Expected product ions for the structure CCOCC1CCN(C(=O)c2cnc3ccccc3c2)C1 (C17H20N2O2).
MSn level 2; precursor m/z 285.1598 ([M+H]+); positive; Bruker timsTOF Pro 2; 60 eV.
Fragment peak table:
75.0236, 0.02 / 77.0392, 0.28 [C6H5+] / 101.0390, 0.15 / 103.0547, 0.38 / 128.0498, 0.80 [C9H6N+] / 130.0654, 1.00 [C9H8N+] / 158.0604, 0.20 [C10H8NO+] / 185.0711, 0.03 [C11H9N2O+]
Collision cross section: 172.0
